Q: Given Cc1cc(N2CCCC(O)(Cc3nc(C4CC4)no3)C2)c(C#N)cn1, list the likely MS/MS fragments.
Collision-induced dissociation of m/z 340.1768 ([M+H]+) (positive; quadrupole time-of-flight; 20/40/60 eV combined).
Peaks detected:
m/z,Intensität,Zuordnung
118.054,2,C7H6N2+
119.061,4,C7H7N2+
133.075,3,
134.073,6,C7H8N3+
146.072,27,C8H8N3+
160.088,7,C9H10N3+
188.119,5,C11H14N3+
212.119,11,C13H14N3+
216.114,94,C12H14N3O+
240.114,2,
322.167,3,C18H20N5O+
340.177,100,C18H22N5O2+
Ion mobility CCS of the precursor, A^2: 184.3
